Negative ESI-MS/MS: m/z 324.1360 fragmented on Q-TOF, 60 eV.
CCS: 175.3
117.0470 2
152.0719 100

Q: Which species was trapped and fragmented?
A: [M-H]-
Q: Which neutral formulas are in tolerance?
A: C18H19N3O3 (+2.0 ppm), C12H21F2N3O5 (-5.1 ppm), C11H24FN5OS2 (+8.1 ppm); 38 CHNOPSFCl formulas within 10 ppm
Q: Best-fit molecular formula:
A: C18H19N3O3
Q: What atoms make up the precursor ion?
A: C18H18N3O3-
Q: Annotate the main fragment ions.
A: 152.0719 C8H10NO2-
Q: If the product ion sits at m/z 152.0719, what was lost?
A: C10H8N2O
Q: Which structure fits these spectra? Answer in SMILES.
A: N#Cc1cccc(NC(=O)CCN2C(=O)C3CCCCC3C2=O)c1
